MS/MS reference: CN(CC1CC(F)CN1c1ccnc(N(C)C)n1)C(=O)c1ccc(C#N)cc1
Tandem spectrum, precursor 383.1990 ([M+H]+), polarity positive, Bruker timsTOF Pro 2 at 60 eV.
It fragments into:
Big peaks, over 30%:
102.035,122.072,130.031,203.130
Mid-size peaks, 5 to 30%:
95.048,95.061,97.077,106.066,108.057,109.064,151.099,163.098,164.106,177.115,187.099,188.106 [C12H14NO+],189.114,201.114,223.137 [C11H16FN4+]
Small peaks, up to 5%:
133.077
